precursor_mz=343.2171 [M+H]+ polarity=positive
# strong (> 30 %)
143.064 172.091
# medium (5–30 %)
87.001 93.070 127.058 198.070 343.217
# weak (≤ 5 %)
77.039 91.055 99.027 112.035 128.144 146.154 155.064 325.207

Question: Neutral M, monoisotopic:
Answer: 342.2089
Question: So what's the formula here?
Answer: C16H30N4O2S
Question: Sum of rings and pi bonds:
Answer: 4
Question: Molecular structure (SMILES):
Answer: C(NC(=O)NCc1nnc(C(C)(C)C)s1)C(C)(C)C(O)C(C)C
Question: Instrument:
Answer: Bruker timsTOF Pro 2
Question: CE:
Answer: 20/40/60 eV combined
Question: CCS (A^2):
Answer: 187.4
